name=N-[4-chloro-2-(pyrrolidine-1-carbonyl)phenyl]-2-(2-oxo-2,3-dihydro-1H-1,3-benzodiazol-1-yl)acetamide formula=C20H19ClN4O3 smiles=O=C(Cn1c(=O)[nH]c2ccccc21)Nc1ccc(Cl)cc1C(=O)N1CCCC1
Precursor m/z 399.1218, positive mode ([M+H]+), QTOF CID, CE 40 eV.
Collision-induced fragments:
strong (>30%): 147.056 [C8H7N2O+]
medium (5-30%): 72.081 [C4H10N+] 119.061 [C7H7N2+] 328.049 [C16H11ClN3O3+]
weak (<5%): 154.006 [C7H5ClNO+]
Ion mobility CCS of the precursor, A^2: 190.6
